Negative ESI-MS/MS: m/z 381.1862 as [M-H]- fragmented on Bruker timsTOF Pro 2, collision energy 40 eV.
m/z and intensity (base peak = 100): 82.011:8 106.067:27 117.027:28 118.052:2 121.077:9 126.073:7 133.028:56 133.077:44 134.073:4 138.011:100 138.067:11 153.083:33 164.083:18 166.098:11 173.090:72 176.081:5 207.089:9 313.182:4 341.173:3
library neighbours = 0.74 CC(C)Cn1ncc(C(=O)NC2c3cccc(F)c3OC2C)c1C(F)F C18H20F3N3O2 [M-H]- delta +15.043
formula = C17H24F2N6O2
fragments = 173.090 C8H11F2N2-; 153.083 C8H10FN2-; 138.011 C5HFN3O-; 133.077 C8H9N2-; 117.027 C4H3F2N2-
smiles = C(=O)(NC1CCc2nc(COC)nn2C1)c1cnn(CC(C)C)c1C(F)F
